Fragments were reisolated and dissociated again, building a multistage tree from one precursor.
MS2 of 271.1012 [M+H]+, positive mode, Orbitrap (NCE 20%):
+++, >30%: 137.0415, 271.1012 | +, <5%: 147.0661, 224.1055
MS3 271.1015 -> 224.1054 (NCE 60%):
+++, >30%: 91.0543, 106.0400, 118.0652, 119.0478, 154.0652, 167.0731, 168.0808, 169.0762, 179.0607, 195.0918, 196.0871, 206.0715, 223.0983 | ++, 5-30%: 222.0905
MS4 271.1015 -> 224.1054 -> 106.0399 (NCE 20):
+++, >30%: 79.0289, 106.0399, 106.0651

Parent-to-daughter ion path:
C14H15N4S+ -(CH3S)-> C13H12N4+
Q: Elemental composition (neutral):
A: C14H14N4S
Q: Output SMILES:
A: CSc1ccc(CNc2cnc3[nH]ncc3c2)cc1
